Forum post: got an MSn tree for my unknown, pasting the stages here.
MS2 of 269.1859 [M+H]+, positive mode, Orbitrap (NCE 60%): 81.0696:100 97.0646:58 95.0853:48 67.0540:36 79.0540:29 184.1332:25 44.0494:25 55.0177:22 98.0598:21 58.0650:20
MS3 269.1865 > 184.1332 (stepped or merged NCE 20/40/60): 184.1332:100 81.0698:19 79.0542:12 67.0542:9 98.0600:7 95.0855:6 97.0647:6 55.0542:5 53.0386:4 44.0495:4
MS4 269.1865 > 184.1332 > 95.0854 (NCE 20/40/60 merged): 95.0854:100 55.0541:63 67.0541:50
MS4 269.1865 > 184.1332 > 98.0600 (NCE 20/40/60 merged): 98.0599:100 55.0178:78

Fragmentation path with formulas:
C14H25N2O3+ -(C4H7NO)-> C10H18NO2+ -(C3H7NO2)-> C7H11+
C14H25N2O3+ -(C4H7NO)-> C10H18NO2+ -(C5H10O)-> C5H8NO+
Neutral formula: C14H24N2O3. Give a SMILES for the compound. CCC1C(=O)NCCN1C(=O)CCC1CCCCO1.
